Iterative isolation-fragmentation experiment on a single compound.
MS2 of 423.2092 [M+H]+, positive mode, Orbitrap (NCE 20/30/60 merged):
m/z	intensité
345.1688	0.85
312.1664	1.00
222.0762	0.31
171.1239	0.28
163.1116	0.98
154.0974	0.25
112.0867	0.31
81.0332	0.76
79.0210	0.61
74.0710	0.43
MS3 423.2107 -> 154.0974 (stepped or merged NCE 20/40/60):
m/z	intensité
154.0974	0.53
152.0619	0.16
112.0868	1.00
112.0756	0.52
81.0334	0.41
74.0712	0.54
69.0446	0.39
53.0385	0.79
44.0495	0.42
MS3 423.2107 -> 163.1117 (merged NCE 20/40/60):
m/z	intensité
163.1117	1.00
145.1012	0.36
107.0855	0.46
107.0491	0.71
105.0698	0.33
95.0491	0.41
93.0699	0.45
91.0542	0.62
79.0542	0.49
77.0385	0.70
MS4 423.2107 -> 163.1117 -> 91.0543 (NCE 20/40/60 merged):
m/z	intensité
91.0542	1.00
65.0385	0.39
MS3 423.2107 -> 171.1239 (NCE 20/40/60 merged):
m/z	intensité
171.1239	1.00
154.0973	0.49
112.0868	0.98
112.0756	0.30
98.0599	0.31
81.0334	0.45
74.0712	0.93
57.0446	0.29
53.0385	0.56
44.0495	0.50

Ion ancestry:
C17H27N8O5+ -(C10H15N5O4)-> C7H12N3O+
C17H27N8O5+ -(C10H12N4O4)-> C7H15N4O+
{"formula": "C17H26N8O5", "np_class": "Carbohydrates; Nucleosides; Pyrimidine nucleos(t)ides", "name": "Blasticidin S", "smiles": "CN(CCC(N)CC(=O)NC1C=CC(n2ccc(N)nc2=O)OC1C(=O)O)C(=N)N"}
